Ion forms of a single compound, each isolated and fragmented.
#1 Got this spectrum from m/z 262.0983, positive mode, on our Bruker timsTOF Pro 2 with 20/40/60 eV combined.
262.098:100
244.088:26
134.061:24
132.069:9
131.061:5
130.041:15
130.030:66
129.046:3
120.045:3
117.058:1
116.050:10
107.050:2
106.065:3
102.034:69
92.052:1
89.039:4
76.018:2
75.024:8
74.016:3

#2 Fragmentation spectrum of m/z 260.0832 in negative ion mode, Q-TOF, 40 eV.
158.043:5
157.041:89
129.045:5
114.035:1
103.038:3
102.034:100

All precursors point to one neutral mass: 261.0910 from 262.0983 as [M+H]+, 261.0905 from 260.0832 as [M-H]-.
FORMULA: C16H11N3O
FRAGMENTS: from the [M-H]- precursor, 157.041 C9H5N2O-; 129.045 C8H5N2-; 102.034 C7H4N-
SMILES: N#Cc1ccc(C(=O)Nc2ccc3[nH]ccc3c2)cc1
